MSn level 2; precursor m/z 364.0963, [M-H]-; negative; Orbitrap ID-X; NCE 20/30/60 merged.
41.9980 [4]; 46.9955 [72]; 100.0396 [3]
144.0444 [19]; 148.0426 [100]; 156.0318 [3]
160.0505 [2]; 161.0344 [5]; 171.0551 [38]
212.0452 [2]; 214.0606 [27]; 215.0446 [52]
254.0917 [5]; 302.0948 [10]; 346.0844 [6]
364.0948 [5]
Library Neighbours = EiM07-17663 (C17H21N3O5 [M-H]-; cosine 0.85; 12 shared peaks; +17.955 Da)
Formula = C16H19N3O5S
Fragments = 215.0446 C11H7N2O3-; 214.0606 C11H8N3O2-; 171.0551 C10H7N2O-; 148.0426 C5H10NO2S-; 46.9955 CH3S-
Class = Organic acids and derivatives / Carboxylic acids and derivatives
Groups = carboxylic acid, amide, thioether, benzene ring, pyrimidine
Smiles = n1(C(C)C(=O)NC(CCSC)C(=O)O)c(=O)[nH]c2ccccc2c1=O
Name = EiM07-17664
